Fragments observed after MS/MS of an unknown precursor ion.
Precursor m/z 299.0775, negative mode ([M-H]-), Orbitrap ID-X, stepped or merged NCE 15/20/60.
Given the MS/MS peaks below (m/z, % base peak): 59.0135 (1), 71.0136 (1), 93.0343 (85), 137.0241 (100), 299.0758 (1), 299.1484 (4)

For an [M-H]- ion, the uncharged species has mass 299.0775 + 1.0073 = 300.0848 Da.
Entry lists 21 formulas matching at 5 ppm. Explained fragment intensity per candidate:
C9H13ClN8O2 -0.7 ppm, 100%
C13H16O8 +0.9 ppm, 100%
C14H20O3S2 -2.0 ppm, 100%
C14H12N4O4 -3.6 ppm, 100%
Equal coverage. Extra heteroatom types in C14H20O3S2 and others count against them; C13H16O8 stands (+0.9 ppm, RDBE 6).
Consistent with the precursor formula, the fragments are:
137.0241 C7H5O3-, loss of an anhydrohexose (C6H10O5)
93.0343 C6H5O-, loss of C7H10O7
Possible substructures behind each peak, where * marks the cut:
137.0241 *Oc1ccc(C(=O)O)cc1
93.0343 *Oc1ccc(*)cc1
Structure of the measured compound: 4-(beta-D-glucosyloxy)benzoic acid, C13H16O8, O=C(O)c1ccc(OC2OC(CO)C(O)C(O)C2O)cc1.
Natural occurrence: Pinus densiflora, Picea abies, Lithospermum erythrorhizon, Cydonia oblonga, among others
